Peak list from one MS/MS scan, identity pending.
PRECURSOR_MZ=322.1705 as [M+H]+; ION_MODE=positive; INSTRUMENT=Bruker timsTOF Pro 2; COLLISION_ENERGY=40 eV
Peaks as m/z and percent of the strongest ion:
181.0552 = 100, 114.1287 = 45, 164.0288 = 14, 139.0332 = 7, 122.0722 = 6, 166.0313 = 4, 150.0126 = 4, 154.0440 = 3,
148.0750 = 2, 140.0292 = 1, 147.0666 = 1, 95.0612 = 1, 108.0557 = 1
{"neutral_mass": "321.1623", "precursor_ion": "C15H24N5OS+", "fragments": "181.0552 C7H9N4S+; 164.0288 C7H6N3S+; 150.0126 C6H4N3S+; 114.1287 C7H16N+", "formula": "C15H23N5OS", "rdbe": "7", "groups": "amide, secondary amine, pyrazole, thiazole", "smiles": "CNC(CC(C)(C)C)C(=O)Nc1nc(-c2cnn(C)c2)cs1"}
